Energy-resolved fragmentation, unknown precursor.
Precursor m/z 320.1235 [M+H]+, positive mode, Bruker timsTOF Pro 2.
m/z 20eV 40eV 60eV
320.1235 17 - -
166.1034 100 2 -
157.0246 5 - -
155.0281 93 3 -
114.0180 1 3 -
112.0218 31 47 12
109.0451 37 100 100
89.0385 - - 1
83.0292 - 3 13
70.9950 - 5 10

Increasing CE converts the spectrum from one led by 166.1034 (C10H13FN+) to one led by 109.0451 (C7H6F+).
{"fragments": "166.1034 C10H13FN+, 155.0281 C6H7N2OS+, 112.0218 C5H6NS+, 109.0451 C7H6F+", "formula": "C16H18FN3OS", "smiles": "N(Cc1ccccc1F)(C(=O)NCc1csc(C)n1)C1CC1"}
